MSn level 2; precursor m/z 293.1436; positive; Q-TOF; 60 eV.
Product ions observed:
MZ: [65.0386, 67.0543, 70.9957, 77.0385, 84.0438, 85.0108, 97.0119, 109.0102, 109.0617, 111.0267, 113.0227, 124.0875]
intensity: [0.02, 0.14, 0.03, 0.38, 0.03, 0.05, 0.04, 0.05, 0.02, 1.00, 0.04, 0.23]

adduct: [M+H]+
candidate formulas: C14H20N4OS (+1.9 ppm), C13H25ClN2OS (-4.4 ppm), C16H18F2N2O (-8.2 ppm), C8H20ClF3N6 (-9.2 ppm); 24 CHNOPSFCl formulas within 10 ppm
formula: C14H20N4OS
smiles: CCc1n[nH]c(C2CN(CCc3cccs3)CCO2)n1
name: 2-(3-ethyl-1H-1,2,4-triazol-5-yl)-4-[2-(thiophen-2-yl)ethyl]morpholine
